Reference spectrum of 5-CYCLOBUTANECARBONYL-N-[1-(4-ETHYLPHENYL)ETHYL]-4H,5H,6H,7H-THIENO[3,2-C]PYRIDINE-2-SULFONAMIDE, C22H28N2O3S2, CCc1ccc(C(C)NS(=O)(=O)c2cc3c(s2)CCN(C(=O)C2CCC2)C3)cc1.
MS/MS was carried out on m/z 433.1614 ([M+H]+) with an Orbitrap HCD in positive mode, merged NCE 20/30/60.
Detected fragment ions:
strong (>30%): 133.1009 [C10H13+] 105.0695 [C8H9+]
medium (5-30%): 55.0540 [C4H7+] 433.1616 [C22H29N2O3S2+] 301.0677 [C12H17N2O3S2+] 327.0831 [C14H19N2O3S2+] 220.0791 [C12H14NOS+]
weak (<5%): 91.0539 [C7H7+]
